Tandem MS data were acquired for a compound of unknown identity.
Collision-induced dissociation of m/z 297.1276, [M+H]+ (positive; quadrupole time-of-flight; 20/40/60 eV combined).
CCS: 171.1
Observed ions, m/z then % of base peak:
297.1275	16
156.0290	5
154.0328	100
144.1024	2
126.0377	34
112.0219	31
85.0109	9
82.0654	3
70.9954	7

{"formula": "C14H20N2O3S", "smiles": "Cc1nc(CCC(=O)N2CCC(CC(=O)O)CC2)cs1"}
